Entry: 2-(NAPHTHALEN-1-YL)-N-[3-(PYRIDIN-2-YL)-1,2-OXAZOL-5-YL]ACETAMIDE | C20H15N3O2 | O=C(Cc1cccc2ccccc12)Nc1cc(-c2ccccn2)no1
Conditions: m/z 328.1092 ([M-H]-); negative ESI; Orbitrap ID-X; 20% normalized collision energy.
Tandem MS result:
141.071|44
166.066|4
224.071|6
328.109|100
